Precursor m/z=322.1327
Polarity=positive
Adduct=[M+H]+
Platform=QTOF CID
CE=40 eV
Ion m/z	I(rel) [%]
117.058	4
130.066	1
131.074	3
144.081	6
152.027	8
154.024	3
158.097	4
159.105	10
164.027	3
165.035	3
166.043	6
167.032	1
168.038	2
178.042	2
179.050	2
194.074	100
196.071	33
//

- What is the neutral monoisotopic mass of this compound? 321.1244
- Formula, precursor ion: C16H21ClN3O2+
- Which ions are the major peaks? 194.074 C11H13ClN+, 166.043 C9H9ClN+, 159.105 C11H13N+, 152.027 C8H7ClN+, 144.081 C10H10N+
- Fragment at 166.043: C9H9ClN+
- Loss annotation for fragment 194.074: C5H8N2O2
- Empirical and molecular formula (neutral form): C16H20ClN3O2
- Total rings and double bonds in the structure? 8
- Contained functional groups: amide; lactam; aniline nitrogen; benzene ring; piperazine; aryl chloride
- Give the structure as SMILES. CC1(C)CN(CC(=O)N2CCNC(=O)C2)c2cccc(Cl)c21
